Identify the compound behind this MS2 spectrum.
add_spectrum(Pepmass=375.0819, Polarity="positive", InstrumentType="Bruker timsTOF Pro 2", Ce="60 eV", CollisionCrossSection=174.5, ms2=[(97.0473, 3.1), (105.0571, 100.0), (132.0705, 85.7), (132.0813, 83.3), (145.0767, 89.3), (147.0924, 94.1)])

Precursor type [M+H]+; M(neutral) = 375.0819 - 1.0073 = 374.0746 Da.
Elemental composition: C17H19BrN4O, +1.1 ppm, RDBE 10.
Product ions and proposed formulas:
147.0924 C9H11N2+, loss of C8H9BrN2O
145.0767 C9H9N2+, loss of C8H11BrN2O
132.0813 C9H10N+, loss of C8H10BrN3O
132.0705 C8H8N2+, loss of C9H12BrN2O
105.0571 C7H7N+, loss of C10H13BrN3O
Q: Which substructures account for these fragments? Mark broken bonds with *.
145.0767 *C1C2CCC1(c1ccnn1*)C2
What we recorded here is N-[(5-bromopyridin-3-yl)methyl]-1-(1-methyl-1H-pyrazol-5-yl)bicyclo[2.1.1]hexane-5-carboxamide, with formula C17H19BrN4O and SMILES Cn1nccc1C12CCC(C1)C2C(=O)NCc1cncc(Br)c1.
